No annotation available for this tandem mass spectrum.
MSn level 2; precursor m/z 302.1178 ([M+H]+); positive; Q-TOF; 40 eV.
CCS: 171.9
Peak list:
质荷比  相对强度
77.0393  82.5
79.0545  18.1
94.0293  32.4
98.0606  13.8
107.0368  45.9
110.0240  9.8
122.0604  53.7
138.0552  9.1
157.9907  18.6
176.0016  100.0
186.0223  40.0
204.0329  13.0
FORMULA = C12H19N3O4S
GROUPS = primary amine; sulfonamide; pyridine; morpholine
SMILES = O=S(=O)(c1ccc(OCC)nc1)N1CCOC(CN)C1
NAME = 1-{4-[(6-ethoxypyridin-3-yl)sulfonyl]morpholin-2-yl}methanamine
